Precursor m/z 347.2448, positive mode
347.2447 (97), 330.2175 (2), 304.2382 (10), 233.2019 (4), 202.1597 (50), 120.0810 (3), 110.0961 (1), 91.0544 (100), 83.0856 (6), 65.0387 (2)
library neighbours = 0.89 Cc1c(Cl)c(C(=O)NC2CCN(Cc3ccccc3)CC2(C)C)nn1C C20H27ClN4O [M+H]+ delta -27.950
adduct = [M+H]+
neutral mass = 346.2369
candidate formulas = C16H31FN4O3 (-1.4 ppm), C19H30N4O2 (+1.9 ppm), C14H30F4N4O (+5.6 ppm), C16H31F5N2 (-9.3 ppm); 18 CHNOPSFCl formulas within 10 ppm
formula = C19H30N4O2
precursor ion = C19H31N4O2+
fragments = 304.2382 C18H30N3O+, 233.2019 C15H25N2+, 202.1597 C14H20N+, 120.0810 C8H10N+, 91.0544 C7H7+, 83.0856 C6H11+
name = N-(1-benzyl-3,5-dimethylpiperidin-4-yl)-2-(carbamoylamino)-N-methylpropanamide
smiles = CC(NC(N)=O)C(=O)N(C)C1C(C)CN(Cc2ccccc2)CC1C
instrument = Bruker timsTOF Pro 2
collision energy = 20/40/60 eV combined
ccs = 178.9
